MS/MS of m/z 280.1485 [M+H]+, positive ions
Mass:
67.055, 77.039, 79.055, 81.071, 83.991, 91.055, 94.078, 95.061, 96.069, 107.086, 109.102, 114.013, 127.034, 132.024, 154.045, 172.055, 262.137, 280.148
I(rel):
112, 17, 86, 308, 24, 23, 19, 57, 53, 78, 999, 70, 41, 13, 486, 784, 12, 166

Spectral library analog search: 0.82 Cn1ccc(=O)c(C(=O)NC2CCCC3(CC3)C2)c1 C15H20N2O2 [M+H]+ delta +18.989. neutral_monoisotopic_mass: 279.1405. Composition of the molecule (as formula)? C14H21N3OS. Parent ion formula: C14H22N3OS+. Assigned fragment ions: 172.055 C6H10N3OS+, 154.045 C6H8N3S+, 109.102 C8H13+, 81.071 C6H9+, 67.055 C5H7+. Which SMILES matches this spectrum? OCc1nnc(SCC23CCC(CC2)C3)n1C1CC1. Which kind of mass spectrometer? Bruker timsTOF Pro 2. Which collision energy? 40 eV. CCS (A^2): 170.3.
